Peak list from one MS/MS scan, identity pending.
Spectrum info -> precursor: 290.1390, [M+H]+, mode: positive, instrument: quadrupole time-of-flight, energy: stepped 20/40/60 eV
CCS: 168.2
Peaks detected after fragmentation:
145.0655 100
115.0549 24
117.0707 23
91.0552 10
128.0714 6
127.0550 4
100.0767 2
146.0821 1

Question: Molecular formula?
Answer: C16H19NO4
Question: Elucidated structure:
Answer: CC(c1cc2ccccc2o1)N(C)C(=O)CCCC(=O)O
